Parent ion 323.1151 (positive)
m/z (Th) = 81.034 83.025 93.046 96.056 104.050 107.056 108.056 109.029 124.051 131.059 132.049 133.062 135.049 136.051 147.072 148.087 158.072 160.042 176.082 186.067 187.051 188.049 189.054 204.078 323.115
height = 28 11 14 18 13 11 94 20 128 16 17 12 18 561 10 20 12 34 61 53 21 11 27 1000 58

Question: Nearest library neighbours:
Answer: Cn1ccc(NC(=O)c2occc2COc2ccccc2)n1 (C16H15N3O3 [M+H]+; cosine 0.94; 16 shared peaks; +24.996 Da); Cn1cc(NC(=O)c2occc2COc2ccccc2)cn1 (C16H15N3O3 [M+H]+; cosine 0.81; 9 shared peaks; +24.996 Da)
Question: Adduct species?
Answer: [M+H]+
Question: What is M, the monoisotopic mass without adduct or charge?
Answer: 322.1066
Question: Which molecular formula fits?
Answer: C17H14N4O3
Question: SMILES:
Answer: Cn1ccc(NC(=O)c2occc2COc2cccc(C#N)c2)n1
Question: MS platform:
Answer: Bruker timsTOF Pro 2
Question: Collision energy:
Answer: 20/40/60 eV combined
Question: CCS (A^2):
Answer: 168.8
